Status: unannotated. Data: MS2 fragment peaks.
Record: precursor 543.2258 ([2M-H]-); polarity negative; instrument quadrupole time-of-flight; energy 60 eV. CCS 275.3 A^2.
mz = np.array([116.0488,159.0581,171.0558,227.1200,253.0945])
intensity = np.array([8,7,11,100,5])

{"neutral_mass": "272.1161", "precursor_ion": "C30H31N4O6-", "fragments": "227.1200 C14H15N2O-; 171.0558 C10H7N2O-; 159.0581 C9H7N2O-; 116.0488 C8H6N-", "formula": "C15H16N2O3", "rdbe": "9", "groups": "carboxylic acid, amide, benzene ring, indole, pyrrolidine", "name": "2-[1-(1H-indole-5-carbonyl)pyrrolidin-2-yl]acetic acid", "smiles": "O=C(O)CC1CCCN1C(=O)c1ccc2[nH]ccc2c1"}
